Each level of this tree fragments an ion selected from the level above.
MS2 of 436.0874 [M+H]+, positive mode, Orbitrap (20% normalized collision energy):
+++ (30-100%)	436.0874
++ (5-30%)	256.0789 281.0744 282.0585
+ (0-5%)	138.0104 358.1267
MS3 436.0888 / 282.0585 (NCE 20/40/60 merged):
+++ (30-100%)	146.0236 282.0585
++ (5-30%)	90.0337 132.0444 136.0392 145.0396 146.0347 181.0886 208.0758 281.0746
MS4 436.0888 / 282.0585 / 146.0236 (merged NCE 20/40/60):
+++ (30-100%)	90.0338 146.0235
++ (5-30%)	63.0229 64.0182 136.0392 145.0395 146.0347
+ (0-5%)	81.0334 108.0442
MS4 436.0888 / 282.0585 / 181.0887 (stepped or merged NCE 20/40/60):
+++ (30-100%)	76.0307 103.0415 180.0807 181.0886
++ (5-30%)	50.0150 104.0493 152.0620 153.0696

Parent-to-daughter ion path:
C23H19ClN3O2S+, minus C7H7ClN2 gives C16H12NO2S+, minus C8H8S gives C8H4NO2+
C23H19ClN3O2S+, minus C7H7ClN2 gives C16H12NO2S+, minus C3HO2S gives C13H11N+
FORMULA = C23H18ClN3O2S
SMILES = O=C(NN=Cc1ccc(Cl)cc1)c1ccc(N2C(=O)CSC2c2ccccc2)cc1
